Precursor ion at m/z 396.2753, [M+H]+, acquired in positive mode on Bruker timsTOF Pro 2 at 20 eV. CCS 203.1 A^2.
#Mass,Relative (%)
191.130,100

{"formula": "C23H33N5O", "fragments": "191.130 C10H15N4+", "smiles": "CN1CCN(c2ncc(CN(CCCO)C3CCCc4ccccc43)cn2)CC1"}
